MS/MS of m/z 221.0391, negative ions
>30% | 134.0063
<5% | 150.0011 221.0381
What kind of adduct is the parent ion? [M-H]-. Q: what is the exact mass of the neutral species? 222.0463. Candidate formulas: C10H10N2O2S (+0.4 ppm), C10H7F5 (-1.9 ppm), C9H12ClFO3 (+2.1 ppm); 8 CHNOPSFCl formulas within 5 ppm. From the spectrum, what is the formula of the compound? C10H10N2O2S. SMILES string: CN(CC(=O)O)c1nc2ccccc2s1. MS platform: Orbitrap ID-X. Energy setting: NCE 20.
